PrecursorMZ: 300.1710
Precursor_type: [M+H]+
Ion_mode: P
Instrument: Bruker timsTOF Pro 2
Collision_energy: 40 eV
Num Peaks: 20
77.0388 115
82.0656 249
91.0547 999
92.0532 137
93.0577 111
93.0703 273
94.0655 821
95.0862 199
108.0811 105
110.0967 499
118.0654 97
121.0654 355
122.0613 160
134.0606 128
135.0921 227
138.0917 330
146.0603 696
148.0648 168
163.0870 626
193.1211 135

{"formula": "C17H21N3O2", "smiles": "Cc1ccccc1OCc1noc(C2CC3CCC2NC3)n1"}
